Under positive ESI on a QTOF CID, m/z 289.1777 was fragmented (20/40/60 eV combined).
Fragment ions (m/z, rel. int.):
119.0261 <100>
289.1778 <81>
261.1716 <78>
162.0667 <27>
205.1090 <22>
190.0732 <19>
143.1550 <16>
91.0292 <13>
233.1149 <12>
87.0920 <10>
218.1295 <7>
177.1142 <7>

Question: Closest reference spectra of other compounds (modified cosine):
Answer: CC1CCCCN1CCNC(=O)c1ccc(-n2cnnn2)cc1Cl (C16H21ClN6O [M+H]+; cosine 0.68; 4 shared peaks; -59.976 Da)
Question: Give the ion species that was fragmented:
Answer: [M+H]+
Question: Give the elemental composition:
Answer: C14H20N6O
Question: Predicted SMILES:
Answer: CCC(C)N1CCN(C(=O)c2ccc3[nH]nnc3n2)CC1
